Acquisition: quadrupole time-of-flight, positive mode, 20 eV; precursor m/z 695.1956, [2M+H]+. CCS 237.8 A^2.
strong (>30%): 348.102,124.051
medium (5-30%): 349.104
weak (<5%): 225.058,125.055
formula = C16H17N3O4S
fragments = 124.051 C5H6N3O+
rdbe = 10
smiles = CS(=O)(=O)c1ccc(C2(NC(=O)c3cccnn3)CCOC2)cc1
